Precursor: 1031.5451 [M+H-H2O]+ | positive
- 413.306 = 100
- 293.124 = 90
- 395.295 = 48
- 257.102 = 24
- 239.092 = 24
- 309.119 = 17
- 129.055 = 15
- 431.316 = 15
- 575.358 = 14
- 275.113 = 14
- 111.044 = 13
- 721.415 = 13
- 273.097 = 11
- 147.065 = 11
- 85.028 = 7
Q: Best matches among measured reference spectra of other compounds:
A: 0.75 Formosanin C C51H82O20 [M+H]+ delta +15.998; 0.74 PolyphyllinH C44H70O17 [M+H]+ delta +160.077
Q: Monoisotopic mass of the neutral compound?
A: 1048.5454
Q: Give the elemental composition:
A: C51H84O22
Q: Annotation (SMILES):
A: COC1(CCC(C)COC2OC(CO)C(O)C(O)C2O)OC2CC3C4CC=C5CC(OC6OC(CO)C(OC7OC(CO)C(O)C7O)C(OC7OC(C)C(O)C(O)C7O)C6O)CCC5(C)C4CCC3(C)C2C1C
Q: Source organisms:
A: Paris polyphylla
Q: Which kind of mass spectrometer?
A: Orbitrap ID-X
Q: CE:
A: 15% (normalized)
